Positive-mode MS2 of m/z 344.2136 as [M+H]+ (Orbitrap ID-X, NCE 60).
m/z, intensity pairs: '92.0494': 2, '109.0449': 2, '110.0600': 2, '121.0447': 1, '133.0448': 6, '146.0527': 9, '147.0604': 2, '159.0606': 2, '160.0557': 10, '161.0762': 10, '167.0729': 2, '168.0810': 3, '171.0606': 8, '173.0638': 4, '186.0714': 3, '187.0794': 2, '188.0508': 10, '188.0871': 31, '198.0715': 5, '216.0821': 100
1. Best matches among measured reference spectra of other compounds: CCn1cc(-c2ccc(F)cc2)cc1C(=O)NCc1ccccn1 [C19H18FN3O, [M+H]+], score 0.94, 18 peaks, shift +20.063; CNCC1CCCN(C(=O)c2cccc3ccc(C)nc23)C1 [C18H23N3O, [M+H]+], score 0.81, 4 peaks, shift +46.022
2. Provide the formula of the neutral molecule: C20H26FN3O
3. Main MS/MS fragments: 216.0821 C13H11FNO+, 198.0715 C13H9FN+, 188.0871 C12H11FN+, 188.0508 C11H7FNO+, 186.0714 C12H9FN+, 173.0638 C11H8FN+, 171.0606 C12H8F+, 160.0557 C10H7FN+
4. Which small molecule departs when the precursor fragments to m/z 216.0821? C7H16N2
5. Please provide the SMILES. CCCN1CCN(C(=O)c2cc(-c3ccc(F)cc3)cn2CC)CC1
6. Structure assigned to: 1-[1-ETHYL-4-(4-FLUOROPHENYL)-1H-PYRROLE-2-CARBONYL]-4-PROPYLPIPERAZINE
